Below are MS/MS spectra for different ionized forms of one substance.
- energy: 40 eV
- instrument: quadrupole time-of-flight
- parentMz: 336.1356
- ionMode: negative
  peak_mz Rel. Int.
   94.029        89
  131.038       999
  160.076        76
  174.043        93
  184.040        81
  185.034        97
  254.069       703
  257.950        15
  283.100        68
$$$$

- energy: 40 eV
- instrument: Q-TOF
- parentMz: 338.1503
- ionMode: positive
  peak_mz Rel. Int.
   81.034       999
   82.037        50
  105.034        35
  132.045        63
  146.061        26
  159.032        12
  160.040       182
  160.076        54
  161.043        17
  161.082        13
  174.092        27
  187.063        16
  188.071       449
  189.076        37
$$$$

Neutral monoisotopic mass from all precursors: 337.1429 from 336.1356 as [M-H]-, 337.1430 from 338.1503 as [M+H]+.
Which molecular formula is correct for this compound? C19H19N3O3. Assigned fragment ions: from the [M+H]+ precursor, 188.071 C11H10NO2+, 160.076 C10H10NO+, 160.040 C9H6NO2+, 132.045 C8H6NO+, 81.034 C5H5O+. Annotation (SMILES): CCOc1ccc2cc(C(=O)N(CCC#N)Cc3ccco3)[nH]c2c1.
